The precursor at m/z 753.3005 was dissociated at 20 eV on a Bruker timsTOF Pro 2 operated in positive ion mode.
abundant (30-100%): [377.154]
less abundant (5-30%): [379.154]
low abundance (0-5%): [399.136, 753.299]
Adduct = [2M+H]+
Neutral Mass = 376.1457
Formula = C19H24N2O4S
Precursor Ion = C38H49N4O8S2+
